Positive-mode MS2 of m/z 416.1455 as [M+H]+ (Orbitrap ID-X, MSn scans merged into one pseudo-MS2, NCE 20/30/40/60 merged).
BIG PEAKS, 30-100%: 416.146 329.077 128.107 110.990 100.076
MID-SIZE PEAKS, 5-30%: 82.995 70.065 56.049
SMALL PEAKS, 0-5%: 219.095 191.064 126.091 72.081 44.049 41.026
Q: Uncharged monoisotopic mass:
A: 415.1388
Q: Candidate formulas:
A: C21H25N3O2S2 (-1.4 ppm), C14H22N7O6P (+3.1 ppm), C11H26N7O6PS (-5.0 ppm); 80 CHNOPSFCl formulas within 5 ppm
Q: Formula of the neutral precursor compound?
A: C21H25N3O2S2
Q: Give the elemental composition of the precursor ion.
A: C21H26N3O2S2+
Q: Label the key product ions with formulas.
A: 329.077 C17H17N2OS2+; 219.095 C12H15N2S+; 128.107 C7H14NO+; 110.990 C5H3OS+; 100.076 C5H10NO+; 82.995 C4H3S+; 70.065 C4H8N+; 56.049 C3H6N+
Q: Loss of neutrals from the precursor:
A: C4H9NO (morpholine) to 329.077
Q: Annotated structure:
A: CCc1ccc2nc(N(CCCN3CCOCC3)C(=O)c3cccs3)sc2c1
